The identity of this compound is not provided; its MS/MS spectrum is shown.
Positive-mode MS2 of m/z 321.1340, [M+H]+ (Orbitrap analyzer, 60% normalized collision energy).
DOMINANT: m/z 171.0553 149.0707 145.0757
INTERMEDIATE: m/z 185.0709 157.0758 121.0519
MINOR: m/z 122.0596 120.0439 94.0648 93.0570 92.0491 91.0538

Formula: C18H16N4O2
Smiles: O=C(Cn1nc(C2CC2)ccc1=O)Nc1cccc2ncccc12
